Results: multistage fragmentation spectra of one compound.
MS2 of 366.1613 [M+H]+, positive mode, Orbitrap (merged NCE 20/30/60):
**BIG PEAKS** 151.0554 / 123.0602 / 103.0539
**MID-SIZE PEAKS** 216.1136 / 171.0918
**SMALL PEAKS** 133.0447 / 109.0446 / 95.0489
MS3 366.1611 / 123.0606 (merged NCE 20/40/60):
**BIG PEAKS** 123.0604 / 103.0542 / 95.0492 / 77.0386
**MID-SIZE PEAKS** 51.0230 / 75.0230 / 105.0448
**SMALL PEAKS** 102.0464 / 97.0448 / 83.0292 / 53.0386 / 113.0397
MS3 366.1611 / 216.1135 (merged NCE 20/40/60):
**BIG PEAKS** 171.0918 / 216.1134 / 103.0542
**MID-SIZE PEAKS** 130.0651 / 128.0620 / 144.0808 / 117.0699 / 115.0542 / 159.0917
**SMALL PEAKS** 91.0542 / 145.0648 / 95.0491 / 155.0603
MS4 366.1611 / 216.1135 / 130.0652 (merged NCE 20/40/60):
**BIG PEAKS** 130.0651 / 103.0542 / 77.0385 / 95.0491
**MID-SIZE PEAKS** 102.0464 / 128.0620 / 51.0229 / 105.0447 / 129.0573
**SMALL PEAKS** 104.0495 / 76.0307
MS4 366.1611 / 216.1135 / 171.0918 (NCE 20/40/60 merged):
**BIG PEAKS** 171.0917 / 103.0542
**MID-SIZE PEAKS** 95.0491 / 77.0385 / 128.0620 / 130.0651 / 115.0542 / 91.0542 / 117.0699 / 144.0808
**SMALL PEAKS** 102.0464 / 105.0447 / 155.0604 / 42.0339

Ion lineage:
C21H21FN3O2+, minus C13H13N3O2 gives C8H8F+
C21H21FN3O2+, minus C9H7FO gives C12H14N3O+, minus C3H6N2O gives C9H8N+
C21H21FN3O2+, minus C9H7FO gives C12H14N3O+, minus CH3NO gives C11H11N2+
Molecular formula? C21H20FN3O2. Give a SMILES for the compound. Cc1nn(CC(=O)NC2CCOc3ccc(F)cc32)cc1-c1ccccc1.
